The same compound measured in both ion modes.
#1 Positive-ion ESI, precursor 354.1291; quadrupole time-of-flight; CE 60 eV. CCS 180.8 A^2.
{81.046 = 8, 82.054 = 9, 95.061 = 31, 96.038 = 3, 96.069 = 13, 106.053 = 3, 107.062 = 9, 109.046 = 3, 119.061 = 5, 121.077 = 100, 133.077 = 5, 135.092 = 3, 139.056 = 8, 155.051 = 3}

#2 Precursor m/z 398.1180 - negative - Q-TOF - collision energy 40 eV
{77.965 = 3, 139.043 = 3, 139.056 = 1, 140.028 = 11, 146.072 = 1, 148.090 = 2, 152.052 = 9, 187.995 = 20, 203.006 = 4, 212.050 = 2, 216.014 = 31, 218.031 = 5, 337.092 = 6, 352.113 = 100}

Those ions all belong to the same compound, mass 353.1218 from 354.1291 as [M+H]+, 353.1198 from 398.1180 as [M+HCOO]-.
{"formula": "C16H20FN3O3S", "fragments": "from the [M+HCOO]- precursor, 352.113 C16H19FN3O3S-; 218.031 C8H9FNO3S-; 216.014 C8H7FNO3S-", "smiles": "COc1ccc(S(=O)(=O)NCC2CCc3nccn3C2)c(C)c1F"}
